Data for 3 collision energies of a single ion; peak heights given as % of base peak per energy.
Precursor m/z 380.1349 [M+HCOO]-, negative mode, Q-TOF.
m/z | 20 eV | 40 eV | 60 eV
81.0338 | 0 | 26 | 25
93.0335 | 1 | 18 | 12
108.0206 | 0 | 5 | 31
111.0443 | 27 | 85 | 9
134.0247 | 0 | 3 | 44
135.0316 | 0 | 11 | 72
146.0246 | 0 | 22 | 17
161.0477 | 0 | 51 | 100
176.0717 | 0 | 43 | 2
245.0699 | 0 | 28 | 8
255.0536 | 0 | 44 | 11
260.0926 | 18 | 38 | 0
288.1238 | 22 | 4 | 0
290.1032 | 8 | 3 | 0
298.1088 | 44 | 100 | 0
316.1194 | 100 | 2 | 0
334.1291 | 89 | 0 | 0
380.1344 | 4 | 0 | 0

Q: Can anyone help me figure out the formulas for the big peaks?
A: 334.1291 C17H20NO6-, 316.1194 C17H18NO5-, 298.1088 C17H16NO4-, 288.1238 C16H18NO4-, 260.0926 C14H14NO4-, 176.0717 C10H10NO2-, 146.0246 C8H4NO2-, 134.0247 C7H4NO2-
Q: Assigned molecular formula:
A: C17H21NO6
Q: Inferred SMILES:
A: COc1ccc2c(c1)C(NC(=O)C1=CC(O)C(O)C(O)C1)CCO2
